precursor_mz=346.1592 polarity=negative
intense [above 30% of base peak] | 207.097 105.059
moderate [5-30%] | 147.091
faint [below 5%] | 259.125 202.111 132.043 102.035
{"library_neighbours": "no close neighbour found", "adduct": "[M-H]-", "formula": "C18H25N3O2S", "precursor_ion": "C18H24N3O2S-", "smiles": "CC(=O)N1CCCC1C(=O)Nc1cccc(CN2CCSCC2)c1", "instrument": "Bruker timsTOF Pro 2", "collision_energy": "60 eV", "ccs": "193.8"}
